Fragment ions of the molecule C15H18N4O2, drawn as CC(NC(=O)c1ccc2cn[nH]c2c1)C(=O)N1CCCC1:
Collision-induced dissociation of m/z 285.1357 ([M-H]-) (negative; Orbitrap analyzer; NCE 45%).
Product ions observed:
intense: 214.0615	186.0665	117.0453
moderate: 285.1353	199.0379	171.0432	170.0717	160.0509	155.0482	143.0609	142.0406	116.0375	41.9981
faint: 212.0457	144.0322	91.0296
